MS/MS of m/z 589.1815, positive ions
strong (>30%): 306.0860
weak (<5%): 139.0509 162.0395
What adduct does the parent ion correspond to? [2M+Na]+
Assigned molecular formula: C15H13N3O3
SMILES: COc1ccc(=O)n(Cc2cc(-c3ccccc3)on2)n1
MS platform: Bruker timsTOF Pro 2
Collision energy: 60 eV
Collision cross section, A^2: 226.1
